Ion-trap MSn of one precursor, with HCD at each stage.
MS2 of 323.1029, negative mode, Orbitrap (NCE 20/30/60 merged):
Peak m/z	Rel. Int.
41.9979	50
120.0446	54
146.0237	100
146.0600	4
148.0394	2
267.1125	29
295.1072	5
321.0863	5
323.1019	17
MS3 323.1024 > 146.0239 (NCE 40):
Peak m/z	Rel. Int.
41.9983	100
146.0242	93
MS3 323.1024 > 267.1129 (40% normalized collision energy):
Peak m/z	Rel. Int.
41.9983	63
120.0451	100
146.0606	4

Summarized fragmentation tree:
C18H15N2O4- -(C10H11NO2)-> C8H4NO2-
C18H15N2O4- -(C2O2)-> C16H15N2O2-
Adduct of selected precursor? [M-H]-
Best-fit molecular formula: C18H16N2O4
SMILES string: O=C1c2ccccc2C(O)N1CCN1C(=O)c2ccccc2C1O
